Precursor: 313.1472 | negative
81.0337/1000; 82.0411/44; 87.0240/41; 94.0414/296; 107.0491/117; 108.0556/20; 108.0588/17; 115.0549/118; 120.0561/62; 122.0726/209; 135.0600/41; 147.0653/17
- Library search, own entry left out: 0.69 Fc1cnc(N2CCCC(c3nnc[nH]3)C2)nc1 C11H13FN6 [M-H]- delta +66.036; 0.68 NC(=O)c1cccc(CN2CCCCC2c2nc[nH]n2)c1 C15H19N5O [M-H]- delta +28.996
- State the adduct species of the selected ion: [M-H]-
- Provide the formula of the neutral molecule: C17H19FN4O
- Annotate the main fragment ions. 135.0600 C9H8F-, 122.0726 C6H8N3-, 120.0561 C6H6N3-, 115.0549 C9H7-, 94.0414 C4H4N3-, 87.0240 C7H3-, 82.0411 C3H4N3-, 81.0337 C5H5O-
- Enter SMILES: C1(c2ccc(CNC(=O)C3CCc4nncn4C3)c(F)c2)CC1
- Which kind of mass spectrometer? Bruker timsTOF Pro 2
- Energy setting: 60 eV
- Collision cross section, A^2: 183.8
